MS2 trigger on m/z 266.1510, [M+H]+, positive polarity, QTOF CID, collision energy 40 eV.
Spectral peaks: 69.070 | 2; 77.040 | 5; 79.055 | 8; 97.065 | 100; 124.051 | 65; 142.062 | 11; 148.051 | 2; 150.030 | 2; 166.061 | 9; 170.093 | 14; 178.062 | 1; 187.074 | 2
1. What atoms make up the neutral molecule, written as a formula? C13H19N3O3
2. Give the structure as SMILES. CCOC(=O)c1cn(C)nc1NC(=O)C1CC1(C)C
